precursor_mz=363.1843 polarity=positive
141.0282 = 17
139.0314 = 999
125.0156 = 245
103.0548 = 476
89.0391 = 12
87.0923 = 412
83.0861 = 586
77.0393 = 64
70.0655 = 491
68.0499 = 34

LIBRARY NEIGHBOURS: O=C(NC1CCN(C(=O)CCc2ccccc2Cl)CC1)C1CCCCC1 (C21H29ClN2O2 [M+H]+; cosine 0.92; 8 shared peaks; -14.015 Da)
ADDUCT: [M+H]+
FORMULA: C20H27ClN2O2
NAME: 3-(2-chlorophenyl)-N-(1-cyclohexanecarbonylpyrrolidin-3-yl)propanamide
SMILES: C1CCCC(C(=O)N2CCC(NC(=O)CCc3ccccc3Cl)C2)C1
INSTRUMENT: Bruker timsTOF Pro 2
COLLISION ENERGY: 60 eV
CCS: 185.4
